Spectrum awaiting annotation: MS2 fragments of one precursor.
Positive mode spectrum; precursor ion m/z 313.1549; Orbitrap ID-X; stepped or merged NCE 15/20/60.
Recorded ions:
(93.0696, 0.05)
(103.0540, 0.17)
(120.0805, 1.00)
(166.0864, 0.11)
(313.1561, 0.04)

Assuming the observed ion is [M+H]+, M is 313.1549 - 1.0073 = 312.1476 Da.
Mass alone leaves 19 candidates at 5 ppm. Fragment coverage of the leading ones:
C18H20N2O3 +0.7 ppm, 100%
C11H20N8OS -1.5 ppm, 100%
C15H21FN2O4 -2.9 ppm, 100%
C13H21ClN6O +3.5 ppm, 100%
Tied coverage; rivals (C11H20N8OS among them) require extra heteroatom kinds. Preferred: C18H20N2O3, +0.7 ppm, RDBE 10.
Breaking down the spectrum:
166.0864 C9H12NO2+, loss of C9H9NO
120.0805 C8H10N+, loss of C10H11NO3; phenylalanine immonium
103.0540 C8H7+, loss of C10H14N2O3
93.0696 C7H9+, loss of C11H12N2O3
Each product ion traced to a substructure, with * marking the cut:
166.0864 *NC(Cc1ccccc1)C(=O)O
120.0805 *C(N)Cc1ccccc1
The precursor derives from H-phe-phe-oh (C18H20N2O3), SMILES NC(Cc1ccccc1)C(=O)NC(Cc1ccccc1)C(=O)O.
